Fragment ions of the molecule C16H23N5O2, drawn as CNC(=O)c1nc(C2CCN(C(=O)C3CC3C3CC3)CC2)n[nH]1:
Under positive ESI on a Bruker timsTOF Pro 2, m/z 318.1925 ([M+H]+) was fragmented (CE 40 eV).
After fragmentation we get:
79.055 11 C6H7+
81.071 27 C6H9+
123.092 19
162.066 9 C8H8N3O+
179.093 81 C8H11N4O+
193.108 4 C9H13N4O+
208.120 6 C9H14N5O+
210.136 100 C9H16N5O+
Collision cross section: 171.2
